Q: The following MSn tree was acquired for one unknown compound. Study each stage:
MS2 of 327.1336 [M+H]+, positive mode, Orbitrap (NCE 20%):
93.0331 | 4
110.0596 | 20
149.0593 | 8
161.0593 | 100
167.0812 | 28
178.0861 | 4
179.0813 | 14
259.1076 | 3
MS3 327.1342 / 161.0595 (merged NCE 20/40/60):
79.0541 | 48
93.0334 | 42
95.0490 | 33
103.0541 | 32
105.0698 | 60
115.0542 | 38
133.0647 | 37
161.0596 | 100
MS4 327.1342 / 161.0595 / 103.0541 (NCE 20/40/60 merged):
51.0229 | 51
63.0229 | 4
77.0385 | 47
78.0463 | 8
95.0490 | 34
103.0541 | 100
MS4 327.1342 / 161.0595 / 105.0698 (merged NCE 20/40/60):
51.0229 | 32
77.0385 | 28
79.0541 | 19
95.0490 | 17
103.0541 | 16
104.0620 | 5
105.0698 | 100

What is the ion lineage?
C18H19N2O4+, minus C8H10N2O2 gives C10H9O2+, minus C2H2O2 gives C8H7+
C18H19N2O4+, minus C8H10N2O2 gives C10H9O2+, minus C2O2 gives C8H9+
formula: C18H18N2O4
name: 1-(2,2-di(furan-2-yl)ethyl)-3-(3-methoxyphenyl)urea
smiles: COc1cccc(NC(=O)NCC(c2ccco2)c2ccco2)c1
